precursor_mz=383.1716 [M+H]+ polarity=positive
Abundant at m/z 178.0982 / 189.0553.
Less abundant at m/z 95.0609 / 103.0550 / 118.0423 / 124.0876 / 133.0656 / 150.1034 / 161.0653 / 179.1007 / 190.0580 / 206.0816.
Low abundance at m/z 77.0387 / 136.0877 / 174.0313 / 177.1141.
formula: C20H22N4O4
fragments: 189.0553 C11H9O3+, 178.0982 C9H12N3O+, 133.0656 C9H9O+
smiles: COc1cccc2c(C)c(C(=O)NC3CCC(=O)NC3c3cnn(C)c3)oc12
instrument: Bruker timsTOF Pro 2
collision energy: 20/40/60 eV combined
ccs: 197.1
